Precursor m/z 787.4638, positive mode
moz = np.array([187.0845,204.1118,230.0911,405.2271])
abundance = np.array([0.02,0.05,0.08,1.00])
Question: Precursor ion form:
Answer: [2M+Na]+
Question: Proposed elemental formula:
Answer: C22H30N4O2
Question: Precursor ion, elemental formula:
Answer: C44H60N8NaO4+
Question: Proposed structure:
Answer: CCc1n[nH]c(=O)c(CNC(=O)NC2c3ccccc3CCCC2C)c1CC
Question: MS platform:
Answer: Bruker timsTOF Pro 2
Question: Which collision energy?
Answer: 60 eV
Question: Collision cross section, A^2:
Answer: 285.6
